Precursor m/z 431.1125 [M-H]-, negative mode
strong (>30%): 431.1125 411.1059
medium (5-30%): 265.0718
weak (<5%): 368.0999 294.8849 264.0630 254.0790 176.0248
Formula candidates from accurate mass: C12H25ClN6O7S (+0.9 ppm), C19H21FN6OS2 (-1.0 ppm), C21H16F4N4O2 (-2.7 ppm), C13H26ClFN6O3S2 (+4.0 ppm), C18H26ClN2O6P (-4.5 ppm); 131 CHNOPSFCl formulas within 5 ppm. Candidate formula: C21H16F4N4O2. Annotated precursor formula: C21H15F4N4O2-. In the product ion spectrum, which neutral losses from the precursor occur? FH (hydrogen fluoride) to 411.1059. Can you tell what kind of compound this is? Benzenoids > Benzene and substituted derivatives > Trifluoromethylbenzenes. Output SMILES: CC1=C(C(=O)Nc2cc3cn[nH]c3cc2F)C(c2ccc(C(F)(F)F)cc2)CC(=O)N1. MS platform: Orbitrap ID-X. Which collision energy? NCE 20.
